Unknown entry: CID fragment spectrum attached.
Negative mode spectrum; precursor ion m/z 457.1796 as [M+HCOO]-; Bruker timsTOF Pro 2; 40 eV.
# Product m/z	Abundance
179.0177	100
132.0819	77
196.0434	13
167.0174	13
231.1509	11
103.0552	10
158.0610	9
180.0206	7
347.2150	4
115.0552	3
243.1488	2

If [M+HCOO]- is correct, the neutral compound is 457.1796 - 44.9982 = 412.1814 Da.
10 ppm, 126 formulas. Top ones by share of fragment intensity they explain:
C24H21FN6 +0.5 ppm, 98%
C21H30F2N2S2 -1.1 ppm, 100%
C23H28N2O3S -1.6 ppm, 100%
C21H22F2N6O -2.2 ppm, 98%
The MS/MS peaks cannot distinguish C23H28N2O3S from C21H30F2N2S2. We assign C23H28N2O3S (-1.6 ppm error, RDBE 11).
Subformula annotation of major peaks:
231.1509 C14H19N2O-, loss of C10H10O4S
196.0434 C9H10NO2S-, loss of C15H19NO3
179.0177 C9H7O2S-, loss of C15H22N2O3
167.0174 C8H7O2S-, loss of C16H22N2O3
132.0819 C9H10N-, loss of C15H19NO5S
Fragment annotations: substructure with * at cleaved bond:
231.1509 *NC(=O)NC1CCCC(c2ccccc2)CC1
196.0434 *NCC1CS(=O)(=O)c2ccccc21
179.0177 *CC1CS(=O)(=O)c2ccccc21
167.0174 *C1CS(=O)(=O)c2ccccc21
Hence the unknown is c1(C2CCCC(NC(=O)NCC3CS(=O)(=O)c4ccccc43)CC2)ccccc1, corresponding to C23H28N2O3S.
